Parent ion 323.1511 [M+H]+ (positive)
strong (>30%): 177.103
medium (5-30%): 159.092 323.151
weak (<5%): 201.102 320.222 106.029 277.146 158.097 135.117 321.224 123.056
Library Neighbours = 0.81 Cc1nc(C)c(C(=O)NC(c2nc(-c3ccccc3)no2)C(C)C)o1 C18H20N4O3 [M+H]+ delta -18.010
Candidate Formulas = C11H23F4N2O2P (+1.5 ppm), C18H18N4O2 (+2.6 ppm), C12H20F2N4O4 (-4.5 ppm), C13H18F4N4O (+6.7 ppm), C11H15FN10O (+7.4 ppm); 39 CHNOPSFCl formulas within 10 ppm
Formula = C18H18N4O2
Smiles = CC(C)C(NC(=O)c1ccccn1)c1nc(-c2ccccc2)no1
Instrument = Bruker timsTOF Pro 2
Collision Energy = 20 eV
Ccs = 176.8
